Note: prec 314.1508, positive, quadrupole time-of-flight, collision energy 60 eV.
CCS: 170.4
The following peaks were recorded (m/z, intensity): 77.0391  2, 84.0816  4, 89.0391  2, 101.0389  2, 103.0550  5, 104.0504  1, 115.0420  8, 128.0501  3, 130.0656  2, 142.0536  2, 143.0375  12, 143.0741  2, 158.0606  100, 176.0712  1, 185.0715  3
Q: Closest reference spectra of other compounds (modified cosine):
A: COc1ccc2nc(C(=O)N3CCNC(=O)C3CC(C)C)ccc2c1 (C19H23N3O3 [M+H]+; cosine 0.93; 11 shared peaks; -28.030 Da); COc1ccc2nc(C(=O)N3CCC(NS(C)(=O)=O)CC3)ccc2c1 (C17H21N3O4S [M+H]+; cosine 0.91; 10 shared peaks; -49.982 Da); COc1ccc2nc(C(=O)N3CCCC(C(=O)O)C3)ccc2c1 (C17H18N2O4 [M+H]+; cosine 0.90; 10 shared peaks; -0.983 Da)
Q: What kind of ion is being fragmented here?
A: [M+H]+
Q: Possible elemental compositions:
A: C17H19N3O3 (+2.8 ppm), C15H21F2N3S (+3.5 ppm), C12H17F2N7O (-8.8 ppm); 34 CHNOPSFCl formulas within 10 ppm
Q: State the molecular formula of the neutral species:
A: C17H19N3O3
Q: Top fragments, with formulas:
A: 158.0606 C10H8NO+; 143.0375 C9H5NO+; 115.0420 C8H5N+
Q: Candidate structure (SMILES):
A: COc1ccc2nc(C(=O)N3CCCNC(=O)C3C)ccc2c1
